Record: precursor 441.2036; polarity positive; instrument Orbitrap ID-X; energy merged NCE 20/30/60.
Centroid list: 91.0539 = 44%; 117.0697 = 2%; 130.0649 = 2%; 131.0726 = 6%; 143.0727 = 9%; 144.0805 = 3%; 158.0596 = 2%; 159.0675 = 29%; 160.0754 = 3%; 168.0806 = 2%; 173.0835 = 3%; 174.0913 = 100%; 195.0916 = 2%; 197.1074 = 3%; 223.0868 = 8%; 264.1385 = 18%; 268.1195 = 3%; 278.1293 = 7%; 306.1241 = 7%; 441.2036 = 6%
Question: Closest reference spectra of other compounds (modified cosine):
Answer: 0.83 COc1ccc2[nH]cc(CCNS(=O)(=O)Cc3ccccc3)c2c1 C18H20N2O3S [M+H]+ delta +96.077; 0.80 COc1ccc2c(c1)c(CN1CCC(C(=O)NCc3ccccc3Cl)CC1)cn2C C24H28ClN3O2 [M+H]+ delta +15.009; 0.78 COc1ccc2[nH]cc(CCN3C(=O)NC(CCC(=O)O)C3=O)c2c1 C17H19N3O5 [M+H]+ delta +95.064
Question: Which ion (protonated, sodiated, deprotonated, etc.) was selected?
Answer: [M+H]+
Question: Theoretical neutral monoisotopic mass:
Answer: 440.1961
Question: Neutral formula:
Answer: C25H24N6O2
Question: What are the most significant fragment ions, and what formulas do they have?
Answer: 174.0913 C11H12NO+; 143.0727 C10H9N+; 91.0539 C7H7+
Question: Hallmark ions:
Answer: 91.0539 = benzyl/tropylium
Question: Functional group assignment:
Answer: amide; methoxy; benzene ring; indole
Question: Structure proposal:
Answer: COc1ccc2[nH]cc(CCNC(=O)c3nnn(Cc4ccccc4)c3-n3cccc3)c2c1
